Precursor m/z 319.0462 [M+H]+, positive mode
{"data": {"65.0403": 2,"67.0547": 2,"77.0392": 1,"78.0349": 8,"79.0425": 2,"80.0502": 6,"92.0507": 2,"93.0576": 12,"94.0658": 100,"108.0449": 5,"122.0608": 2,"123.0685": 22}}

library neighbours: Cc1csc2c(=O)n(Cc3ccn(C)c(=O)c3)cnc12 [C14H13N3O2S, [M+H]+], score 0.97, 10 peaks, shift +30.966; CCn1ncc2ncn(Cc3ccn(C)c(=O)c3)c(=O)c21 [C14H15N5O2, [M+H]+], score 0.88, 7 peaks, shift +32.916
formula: C13H10ClF3N2O2
precursor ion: C13H11ClF3N2O2+
smiles: Cn1ccc(Cn2cc(C(F)(F)F)cc(Cl)c2=O)cc1=O
instrument: Bruker timsTOF Pro 2
collision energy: 60 eV
ccs: 170.5
